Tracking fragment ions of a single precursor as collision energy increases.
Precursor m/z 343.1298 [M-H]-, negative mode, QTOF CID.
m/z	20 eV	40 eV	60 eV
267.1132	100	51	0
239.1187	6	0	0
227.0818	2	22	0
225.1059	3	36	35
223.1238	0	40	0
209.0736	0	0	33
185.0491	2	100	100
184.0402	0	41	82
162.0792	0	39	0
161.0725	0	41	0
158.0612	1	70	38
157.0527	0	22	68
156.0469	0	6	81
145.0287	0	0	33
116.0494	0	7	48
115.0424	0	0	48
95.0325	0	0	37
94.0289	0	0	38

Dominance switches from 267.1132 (C16H15N2O2-) to 185.0491 (C11H7NO2-) across the collision energy range.
FORMULA	C18H20N2O5
SMILES	COCC1(C(=O)O)CCCN1C(=O)c1nc(C)oc1-c1ccccc1
